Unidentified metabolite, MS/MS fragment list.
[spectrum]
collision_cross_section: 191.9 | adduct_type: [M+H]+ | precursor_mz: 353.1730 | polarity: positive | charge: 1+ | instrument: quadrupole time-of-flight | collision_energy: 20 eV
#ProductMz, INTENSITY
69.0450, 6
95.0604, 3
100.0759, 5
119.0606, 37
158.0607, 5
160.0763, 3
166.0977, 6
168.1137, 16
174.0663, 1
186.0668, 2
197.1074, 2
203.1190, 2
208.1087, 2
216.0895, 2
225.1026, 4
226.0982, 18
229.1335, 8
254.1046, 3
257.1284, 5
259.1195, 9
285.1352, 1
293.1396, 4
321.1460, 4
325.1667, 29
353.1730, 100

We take [M+H]+, so the intact neutral weighs 353.1730 - 1.0073 = 352.1657 Da.
My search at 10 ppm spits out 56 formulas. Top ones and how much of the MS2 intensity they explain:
C15H21FN6O3 -0.5 ppm, 85%
C16H25N4O3P -2.0 ppm, 84%
C18H20N6O2 +2.7 ppm, 100%
C13H21ClN10 +5.1 ppm, 84%
C17H24N2O6 +6.5 ppm, 79%
On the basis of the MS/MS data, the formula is C18H20N6O2 (+2.7 ppm; 12 rings and double bonds).
Subformula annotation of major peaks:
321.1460 C17H17N6O+, loss of methanol (CH4O)
259.1195 C13H15N4O2+, loss of C5H6N2
226.0982 C13H12N3O+, loss of C5H9N3O
168.1137 C8H14N3O+, loss of C10H7N3O
166.0977 C8H12N3O+, loss of C10H9N3O
119.0606 C7H7N2+, loss of C11H14N4O2
100.0759 C5H10NO+, loss of C13H11N5O
95.0604 C5H7N2+, loss of C13H14N4O2
69.0450 C3H5N2+, loss of C15H16N4O2
Substructures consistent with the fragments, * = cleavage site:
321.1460 *C1CC(c2ncc[nH]2)N(C(=O)c2cn(-c3cccc(C)c3)nn2)C1
259.1195 *C(CN(*)C(=O)c1cn(-c2cccc(C)c2)nn1)OC
168.1137 *N1CC(OC)CC1c1ncc[nH]1
166.0977 *N1CC(OC)CC1c1ncc[nH]1
Formula C18H20N6O2 - structure c1(-n2cc(C(=O)N3CC(OC)CC3c3ncc[nH]3)nn2)cccc(C)c1.
